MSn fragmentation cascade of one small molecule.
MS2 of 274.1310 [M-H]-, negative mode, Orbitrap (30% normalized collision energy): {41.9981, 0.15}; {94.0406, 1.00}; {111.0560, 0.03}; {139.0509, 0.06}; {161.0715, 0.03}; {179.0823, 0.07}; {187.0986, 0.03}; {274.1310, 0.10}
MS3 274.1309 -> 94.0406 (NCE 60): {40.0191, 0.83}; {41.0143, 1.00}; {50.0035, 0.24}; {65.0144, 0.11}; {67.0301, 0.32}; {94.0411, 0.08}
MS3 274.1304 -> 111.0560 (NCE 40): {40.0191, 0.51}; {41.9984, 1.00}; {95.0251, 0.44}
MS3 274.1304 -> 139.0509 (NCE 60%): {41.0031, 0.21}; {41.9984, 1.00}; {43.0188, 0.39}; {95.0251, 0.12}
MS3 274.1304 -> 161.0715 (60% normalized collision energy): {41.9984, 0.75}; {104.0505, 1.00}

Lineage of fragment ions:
C13H16N5O2- -(C9H12N2O2)-> C4H4N3-
C13H16N5O2- -(C8H9N3O)-> C5H7N2O-
C13H16N5O2- -(C7H9N3)-> C6H7N2O2-
C13H16N5O2- -(C4H7N3O)-> C9H9N2O-
{"formula": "C13H17N5O2", "smiles": "c1nccnc1NCC1CC(c2nc(C)no2)CC1O", "name": "(1R,2R,4S)-4-(3-methyl-1,2,4-oxadiazol-5-yl)-2-{[(pyrazin-2-yl)amino]methyl}cyclopentan-1-ol"}
